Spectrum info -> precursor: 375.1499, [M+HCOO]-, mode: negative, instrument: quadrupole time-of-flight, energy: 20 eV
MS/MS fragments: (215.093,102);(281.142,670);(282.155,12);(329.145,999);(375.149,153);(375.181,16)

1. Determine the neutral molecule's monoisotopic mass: 330.1514
2. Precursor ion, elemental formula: C18H23N4O3S-
3. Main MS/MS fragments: 329.145 C17H21N4OS-; 281.142 C16H17N4O-; 215.093 C11H11N4O-
4. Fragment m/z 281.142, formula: C16H17N4O-
5. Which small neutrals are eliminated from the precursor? CH2O2 (formic acid from the adduct) to 329.145
6. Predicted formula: C17H22N4OS
7. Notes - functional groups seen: urea, thioether, benzene ring, imidazole
8. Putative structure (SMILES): CSC1CCC(NC(=O)NCc2cccc(-n3ccnc3)c2)C1
